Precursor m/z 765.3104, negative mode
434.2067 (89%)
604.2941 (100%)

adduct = [M+HCOO]-
formula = C37H48N6O5S2
rdbe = 17
groups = amide, alcohol, urea, carbamate, benzene ring, thiazole
name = ritonavir
smiles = CC(C)c1nc(CN(C)C(=O)NC(C(=O)NC(Cc2ccccc2)CC(O)C(Cc2ccccc2)NC(=O)OCc2cncs2)C(C)C)cs1
instrument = Orbitrap ID-X
collision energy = 15% (normalized)
